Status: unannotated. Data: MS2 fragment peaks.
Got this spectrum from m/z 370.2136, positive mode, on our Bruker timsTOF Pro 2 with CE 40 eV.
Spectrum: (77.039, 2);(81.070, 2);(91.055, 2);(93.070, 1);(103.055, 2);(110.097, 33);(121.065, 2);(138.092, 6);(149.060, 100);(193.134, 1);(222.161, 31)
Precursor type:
[M+H]+
Fragment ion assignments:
222.161 C12H20N3O+; 149.060 C9H9O2+; 110.097 C7H12N+
What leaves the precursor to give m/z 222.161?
C9H8O2
Determine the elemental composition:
C21H27N3O3
Substructures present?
amide, phenol, benzene ring, pyrrolidine
What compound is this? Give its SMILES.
CCc1ccc(O)c(C(=O)N2CC3CCCC3(c3nc(C(C)C)no3)C2)c1
Assigned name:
2-[(3aS,6aS)-3a-[3-(propan-2-yl)-1,2,4-oxadiazol-5-yl]-octahydrocyclopenta[c]pyrrole-2-carbonyl]-4-ethylphenol
